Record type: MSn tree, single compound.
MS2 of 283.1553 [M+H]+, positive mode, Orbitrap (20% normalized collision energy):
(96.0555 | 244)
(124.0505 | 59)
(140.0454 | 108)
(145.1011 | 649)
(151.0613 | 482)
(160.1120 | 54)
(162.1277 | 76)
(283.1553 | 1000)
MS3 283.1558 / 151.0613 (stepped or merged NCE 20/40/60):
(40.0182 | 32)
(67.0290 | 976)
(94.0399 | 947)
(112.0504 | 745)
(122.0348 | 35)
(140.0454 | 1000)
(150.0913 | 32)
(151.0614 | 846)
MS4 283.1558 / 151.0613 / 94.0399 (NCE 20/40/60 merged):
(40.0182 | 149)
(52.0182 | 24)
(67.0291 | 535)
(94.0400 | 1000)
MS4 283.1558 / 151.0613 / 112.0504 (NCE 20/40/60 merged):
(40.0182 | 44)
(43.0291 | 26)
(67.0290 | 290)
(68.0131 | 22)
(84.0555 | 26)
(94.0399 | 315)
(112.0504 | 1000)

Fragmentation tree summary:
C16H19N4O+, minus C10H12 gives C6H7N4O+, minus C2H3NO gives C4H4N3+
C16H19N4O+, minus C10H12 gives C6H7N4O+, minus C2HN gives C4H6N3O+
{"formula": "C16H18N4O", "smiles": "Cc1ccccc1C1CCN(C(=O)c2nccnc2N)C1"}
